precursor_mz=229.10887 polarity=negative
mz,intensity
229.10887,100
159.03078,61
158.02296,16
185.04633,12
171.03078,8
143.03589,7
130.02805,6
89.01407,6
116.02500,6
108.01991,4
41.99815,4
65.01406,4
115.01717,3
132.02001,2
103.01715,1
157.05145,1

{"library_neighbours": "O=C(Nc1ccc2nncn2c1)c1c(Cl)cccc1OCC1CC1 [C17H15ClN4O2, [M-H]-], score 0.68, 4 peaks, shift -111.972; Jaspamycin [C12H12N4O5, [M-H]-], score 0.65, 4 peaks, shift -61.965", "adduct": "[M-H]-", "candidate_formulas": "C12H22S2 (-0.6 ppm), C12H14N4O (-2.7 ppm), C7H14F4N4 (+3.0 ppm), C11H18O5 (+3.1 ppm)", "formula": "C12H14N4O", "fragments": "185.04633 C9H5N4O-; 171.03078 C8H3N4O-; 159.03078 C7H3N4O-; 158.02296 C7H2N4O-; 143.03589 C7H3N4-; 130.02805 C6H2N4-; 41.99815 CNO-", "diagnostic_ions": "41.99815 = cyanate", "class": "Organoheterocyclic compounds > Imidazopyrazines", "smiles": "n1c(C#C)cnc2[nH]c(=O)n(C(CC)CC)c12", "name": "Tirasemtiv", "instrument": "Orbitrap ID-X", "collision_energy": "NCE 20/45/60 merged"}
